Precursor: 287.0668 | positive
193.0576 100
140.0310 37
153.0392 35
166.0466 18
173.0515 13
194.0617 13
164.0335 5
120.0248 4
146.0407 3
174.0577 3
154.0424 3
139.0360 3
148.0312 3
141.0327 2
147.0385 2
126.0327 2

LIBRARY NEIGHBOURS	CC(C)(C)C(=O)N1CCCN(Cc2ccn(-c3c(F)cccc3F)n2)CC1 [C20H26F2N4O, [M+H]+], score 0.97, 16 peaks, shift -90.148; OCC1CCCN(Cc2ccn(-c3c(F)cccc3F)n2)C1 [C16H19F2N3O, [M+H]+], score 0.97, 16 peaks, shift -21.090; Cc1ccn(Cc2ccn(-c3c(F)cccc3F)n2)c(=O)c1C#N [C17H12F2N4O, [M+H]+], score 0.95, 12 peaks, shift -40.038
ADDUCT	[M+H]+
FORMULA	C12H12F2N2O2S
FRAGMENTS	193.0576 C10H7F2N2+; 173.0515 C10H6FN2+
SMILES	S(=O)(=O)(CC)Cc1ccn(-c2c(F)cccc2F)n1
INSTRUMENT	Bruker timsTOF Pro 2
COLLISION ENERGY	40 eV
CCS	157.0
